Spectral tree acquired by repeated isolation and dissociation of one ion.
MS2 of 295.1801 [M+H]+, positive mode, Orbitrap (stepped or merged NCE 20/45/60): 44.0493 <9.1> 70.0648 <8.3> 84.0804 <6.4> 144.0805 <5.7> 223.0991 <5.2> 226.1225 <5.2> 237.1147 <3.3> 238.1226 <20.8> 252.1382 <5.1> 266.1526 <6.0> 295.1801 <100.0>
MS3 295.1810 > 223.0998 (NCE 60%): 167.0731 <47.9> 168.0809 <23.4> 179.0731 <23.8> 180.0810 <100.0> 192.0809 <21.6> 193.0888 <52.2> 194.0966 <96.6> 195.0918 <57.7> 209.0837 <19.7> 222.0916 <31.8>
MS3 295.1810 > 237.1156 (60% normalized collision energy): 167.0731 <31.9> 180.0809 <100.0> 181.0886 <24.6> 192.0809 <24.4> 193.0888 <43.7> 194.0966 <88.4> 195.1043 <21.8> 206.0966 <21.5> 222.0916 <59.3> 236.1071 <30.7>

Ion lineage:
C19H23N2O+ -(C4H10N)-> C15H13NO+
C19H23N2O+ -(C3H8N)-> C16H15NO+
- What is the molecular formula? C19H22N2O
- Class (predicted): Eburnan-type alkaloids
- Name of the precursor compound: eburnamonine
- SMILES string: c1cccc2c1c1c3n2C(=O)CC2(CC)CCCN(CC1)C32
- Literature-reported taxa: Kopsia griffithii, Kopsia pauciflora and others
